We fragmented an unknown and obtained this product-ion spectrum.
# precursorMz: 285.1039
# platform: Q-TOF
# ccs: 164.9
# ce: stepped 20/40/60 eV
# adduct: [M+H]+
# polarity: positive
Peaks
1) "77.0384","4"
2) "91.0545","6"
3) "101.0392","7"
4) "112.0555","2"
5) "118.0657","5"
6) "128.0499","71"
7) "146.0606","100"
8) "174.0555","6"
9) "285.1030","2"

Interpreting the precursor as [M+H]+ gives M = 285.1039 - 1.0073, i.e. 284.0966 Da.
Elemental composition C16H13FN2O2 (+1.8 ppm, RDBE 11), picked from 30 formulas within 10 ppm.
Interpreting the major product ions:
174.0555 C10H8NO2+, loss of C6H6FN
146.0606 C9H8NO+, loss of C7H6FNO
128.0499 C9H6N+, loss of C7H8FNO2
118.0657 C8H8N+, loss of C8H6FNO2
91.0545 C7H7+, loss of C9H7FN2O2; benzyl/tropylium
77.0384 C6H5+, loss of C10H9FN2O2; phenyl
Substructures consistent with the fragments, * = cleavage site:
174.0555 *C(=O)C1CC(=O)Nc2ccccc21
146.0606 *C1CC(=O)Nc2ccccc21
Note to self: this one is O=C1CC(C(=O)Nc2ccccc2F)c2ccccc2N1, C16H13FN2O2.
